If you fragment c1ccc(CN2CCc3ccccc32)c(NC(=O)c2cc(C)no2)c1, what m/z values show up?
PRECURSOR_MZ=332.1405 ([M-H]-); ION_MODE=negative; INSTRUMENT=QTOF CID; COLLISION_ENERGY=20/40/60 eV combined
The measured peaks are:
strong (>30%): 247.124 332.142 [C20H18N3O2-]
medium (5-30%): 116.049 [C8H6N-] 118.066 [C8H8N-] 248.121 [C16H14N3-]
CCS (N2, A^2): 185.0
